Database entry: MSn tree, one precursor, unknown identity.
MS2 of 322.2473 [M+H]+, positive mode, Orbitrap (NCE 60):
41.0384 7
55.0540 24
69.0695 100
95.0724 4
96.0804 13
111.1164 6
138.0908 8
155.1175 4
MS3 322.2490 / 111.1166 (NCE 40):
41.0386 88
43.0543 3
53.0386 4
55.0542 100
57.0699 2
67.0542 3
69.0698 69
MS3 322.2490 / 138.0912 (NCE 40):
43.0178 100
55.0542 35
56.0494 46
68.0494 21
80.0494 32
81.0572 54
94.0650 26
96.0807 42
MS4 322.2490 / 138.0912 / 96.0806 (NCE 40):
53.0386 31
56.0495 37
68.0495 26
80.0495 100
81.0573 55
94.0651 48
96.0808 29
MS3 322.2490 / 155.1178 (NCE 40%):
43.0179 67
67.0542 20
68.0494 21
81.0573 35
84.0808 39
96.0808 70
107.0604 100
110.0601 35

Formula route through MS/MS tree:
C18H32N3O2+, minus C10H17N3O2 gives C8H15+
C18H32N3O2+, minus C10H20N2O gives C8H12NO+, minus C2H2O gives C6H10N+
C18H32N3O2+, minus C10H17NO gives C8H15N2O+
Which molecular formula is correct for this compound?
C18H31N3O2
What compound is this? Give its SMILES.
Cc1noc(C)c1C(C)CNC(=O)N(C)C1CCC(C)(C)CC1
